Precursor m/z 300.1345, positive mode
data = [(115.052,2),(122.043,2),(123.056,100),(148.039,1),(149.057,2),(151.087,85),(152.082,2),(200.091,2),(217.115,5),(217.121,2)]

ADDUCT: [M+H-H2O]+
FORMULA: C16H19N3O4
SMILES: CCn1nc(C)c(C(=O)Nc2ccc(C(=O)O)c(OC)c2)c1C
NAME: 4-(1-ethyl-3,5-dimethyl-1H-pyrazole-4-amido)-2-methoxybenzoic acid
INSTRUMENT: Bruker timsTOF Pro 2
COLLISION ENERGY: 40 eV
CCS: 172.5
